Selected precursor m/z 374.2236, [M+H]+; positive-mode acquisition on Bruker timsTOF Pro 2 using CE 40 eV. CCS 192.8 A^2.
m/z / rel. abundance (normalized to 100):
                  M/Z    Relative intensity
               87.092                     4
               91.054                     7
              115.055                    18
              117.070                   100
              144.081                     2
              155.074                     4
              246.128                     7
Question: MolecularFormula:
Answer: C24H27N3O
Question: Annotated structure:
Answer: O=C(CCc1c[nH]c2ccccc12)N1CCN(CC=Cc2ccccc2)CC1
Question: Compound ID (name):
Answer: 3-(1H-indol-3-yl)-1-[4-(3-phenylprop-2-en-1-yl)piperazin-1-yl]propan-1-one
